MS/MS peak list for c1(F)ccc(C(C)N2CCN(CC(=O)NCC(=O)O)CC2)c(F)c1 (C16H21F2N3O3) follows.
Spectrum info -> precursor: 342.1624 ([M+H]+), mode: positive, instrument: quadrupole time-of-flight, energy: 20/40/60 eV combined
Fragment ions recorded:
[75.024,0.034]
[99.092,0.354] "C5H11N2+"
[101.039,0.319]
[121.046,0.307]
[129.045,0.034]
[141.052,1.000] "C8H7F2+"
[200.104,0.043] "C8H14N3O3+"
[202.120,0.856] "C8H16N3O3+"
[322.156,0.030] "C16H21FN3O3+"
[342.162,0.615] "C16H22F2N3O3+"
CCS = 175.1
